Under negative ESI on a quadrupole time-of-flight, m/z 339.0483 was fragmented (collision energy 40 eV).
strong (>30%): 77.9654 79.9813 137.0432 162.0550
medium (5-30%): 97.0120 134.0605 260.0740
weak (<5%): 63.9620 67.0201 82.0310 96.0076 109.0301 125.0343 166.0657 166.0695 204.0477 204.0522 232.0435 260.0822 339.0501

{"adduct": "[M-H]-", "formula": "C14H16N2O4S2", "name": "4-[2-(5-methylthiophen-2-yl)pyrrolidine-1-carbonyl]furan-2-sulfonamide", "smiles": "Cc1ccc(C2CCCN2C(=O)c2coc(S(N)(=O)=O)c2)s1"}
